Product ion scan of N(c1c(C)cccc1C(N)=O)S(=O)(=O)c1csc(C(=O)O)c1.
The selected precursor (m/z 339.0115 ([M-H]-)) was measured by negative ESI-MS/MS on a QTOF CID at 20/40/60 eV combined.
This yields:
82.997   22 <C4H3S->, 83.001   3, 92.049   2 <C6H6N->, 146.958   23 <C4H3O2S2->, 252.017   5 <C11H10NO2S2->, 277.999   2, 295.022   100 <C12H11N2O3S2->
Collision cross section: 164.7
